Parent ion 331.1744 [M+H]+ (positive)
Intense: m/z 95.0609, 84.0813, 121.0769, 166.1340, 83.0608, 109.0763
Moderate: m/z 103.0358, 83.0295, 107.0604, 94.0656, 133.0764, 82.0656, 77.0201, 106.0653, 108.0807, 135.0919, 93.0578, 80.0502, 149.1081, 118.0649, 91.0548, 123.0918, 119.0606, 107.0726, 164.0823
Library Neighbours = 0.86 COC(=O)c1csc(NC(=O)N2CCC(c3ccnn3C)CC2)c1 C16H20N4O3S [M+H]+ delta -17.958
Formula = C15H21F3N4O
Precursor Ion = C15H22F3N4O+
Fragments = 166.1340 C9H16N3+; 95.0609 C5H7N2+; 84.0813 C5H10N+
Name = 4-(1-methyl-1H-pyrazol-5-yl)-N-{[1-(trifluoromethyl)cyclopropyl]methyl}piperidine-1-carboxamide
Smiles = Cn1nccc1C1CCN(C(=O)NCC2(C(F)(F)F)CC2)CC1
Instrument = Bruker timsTOF Pro 2
Collision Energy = 60 eV
Ccs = 179.1
